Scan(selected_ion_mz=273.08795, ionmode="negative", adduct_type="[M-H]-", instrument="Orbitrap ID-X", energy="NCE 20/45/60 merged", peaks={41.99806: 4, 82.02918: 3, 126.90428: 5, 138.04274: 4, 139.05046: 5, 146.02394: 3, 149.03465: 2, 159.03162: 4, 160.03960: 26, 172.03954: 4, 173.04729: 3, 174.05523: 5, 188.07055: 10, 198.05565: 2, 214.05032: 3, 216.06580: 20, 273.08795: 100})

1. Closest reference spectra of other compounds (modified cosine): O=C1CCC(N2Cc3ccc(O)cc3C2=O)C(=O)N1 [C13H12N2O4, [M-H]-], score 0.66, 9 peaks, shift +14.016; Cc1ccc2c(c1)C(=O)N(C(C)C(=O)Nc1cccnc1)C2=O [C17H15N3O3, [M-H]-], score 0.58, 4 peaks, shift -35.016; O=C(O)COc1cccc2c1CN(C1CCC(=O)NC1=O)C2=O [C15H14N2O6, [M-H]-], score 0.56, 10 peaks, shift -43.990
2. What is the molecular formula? C14H14N2O4
3. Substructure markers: 41.99806 = cyanate
4. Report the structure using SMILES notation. CN1C(=O)CCC(N2Cc3ccc(O)cc3C2=O)C1=O
